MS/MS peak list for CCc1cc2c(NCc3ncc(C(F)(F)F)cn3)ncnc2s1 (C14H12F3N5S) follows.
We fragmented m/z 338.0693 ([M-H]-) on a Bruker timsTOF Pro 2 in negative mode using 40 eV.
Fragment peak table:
251.040 (100.0%) = C13H7N4S-
278.052 (80.1%) = C14H8N5S-
298.057 (42.3%) = C14H9FN5S-
263.027 (39.2%)
236.016 (33.1%)
318.064 (29.0%) = C14H10F2N5S-
271.046 (28.4%)
256.023 (25.7%)
224.029 (24.5%)
283.033 (22.5%) = C13H6FN5S-
175.021 (21.3%)
226.045 (20.1%)
